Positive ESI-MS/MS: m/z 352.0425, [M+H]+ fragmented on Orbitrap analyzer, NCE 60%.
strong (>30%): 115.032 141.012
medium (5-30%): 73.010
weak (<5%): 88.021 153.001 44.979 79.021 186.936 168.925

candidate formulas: C10H10FN3O10 (+0.6 ppm), C14H13N3O4S2 (+1.4 ppm), C9H11ClF5N5S (+2.4 ppm); 58 CHNOPSFCl formulas within 5 ppm
formula: C14H13N3O4S2
fragments: 141.012 C5H5N2OS+; 115.032 C4H7N2S+
